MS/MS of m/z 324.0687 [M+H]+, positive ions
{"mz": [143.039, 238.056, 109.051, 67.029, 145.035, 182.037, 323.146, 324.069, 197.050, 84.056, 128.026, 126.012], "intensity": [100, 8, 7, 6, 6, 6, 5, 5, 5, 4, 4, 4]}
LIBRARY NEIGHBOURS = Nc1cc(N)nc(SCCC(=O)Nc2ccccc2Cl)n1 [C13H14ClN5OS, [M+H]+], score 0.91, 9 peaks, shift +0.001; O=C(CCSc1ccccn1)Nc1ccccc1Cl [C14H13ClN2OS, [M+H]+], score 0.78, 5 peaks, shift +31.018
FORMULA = C13H14ClN5OS
PRECURSOR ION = C13H15ClN5OS+
FRAGMENTS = 197.050 C7H9N4OS+; 182.037 C9H9ClNO+; 143.039 C4H7N4S+; 128.026 C6H7ClN+; 109.051 C4H5N4+
GROUPS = amide, thioether, benzene ring, pyrimidine, aryl chloride
NAME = N-(3-chlorophenyl)-3-[(4,6-diaminopyrimidin-2-yl)sulfanyl]propanamide
SMILES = Nc1cc(N)nc(SCCC(=O)Nc2cccc(Cl)c2)n1
INSTRUMENT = Bruker timsTOF Pro 2
COLLISION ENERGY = stepped 20/40/60 eV
CCS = 175.3
